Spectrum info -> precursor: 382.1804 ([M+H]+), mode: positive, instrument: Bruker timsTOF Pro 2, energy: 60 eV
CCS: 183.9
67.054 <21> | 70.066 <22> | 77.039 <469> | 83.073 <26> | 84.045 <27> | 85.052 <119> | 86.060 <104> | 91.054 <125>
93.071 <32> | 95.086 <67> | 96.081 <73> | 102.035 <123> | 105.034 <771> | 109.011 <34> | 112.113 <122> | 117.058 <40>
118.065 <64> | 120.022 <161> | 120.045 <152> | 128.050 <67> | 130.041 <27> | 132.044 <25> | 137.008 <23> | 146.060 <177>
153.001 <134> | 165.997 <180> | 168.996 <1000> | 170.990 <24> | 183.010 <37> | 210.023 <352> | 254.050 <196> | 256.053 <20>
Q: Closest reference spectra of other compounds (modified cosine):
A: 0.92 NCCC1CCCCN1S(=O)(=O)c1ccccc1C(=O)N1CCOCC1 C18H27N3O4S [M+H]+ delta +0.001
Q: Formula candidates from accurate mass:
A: C10H27Cl2F2N9 (-0.9 ppm), C18H27N3O4S (+2.4 ppm), C16H30ClFN3O2P (-4.4 ppm); 71 CHNOPSFCl formulas within 10 ppm
Q: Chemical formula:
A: C18H27N3O4S
Q: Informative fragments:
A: 105.034 = benzoyl; 77.039 = phenyl
Q: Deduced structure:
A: CC1(C)CN(S(=O)(=O)c2ccccc2C(=O)N2CCOCC2)CCC1N
